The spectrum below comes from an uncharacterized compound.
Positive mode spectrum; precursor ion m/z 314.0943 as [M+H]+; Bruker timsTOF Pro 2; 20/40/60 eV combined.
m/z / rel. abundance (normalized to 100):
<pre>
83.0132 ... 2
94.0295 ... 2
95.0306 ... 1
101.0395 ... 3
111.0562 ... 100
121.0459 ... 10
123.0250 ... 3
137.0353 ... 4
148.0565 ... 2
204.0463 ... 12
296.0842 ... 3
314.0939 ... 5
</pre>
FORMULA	C16H12FN3O3
SMILES	O=C(Cc1coc(-c2ccc(F)cc2)n1)Nc1cnccc1O
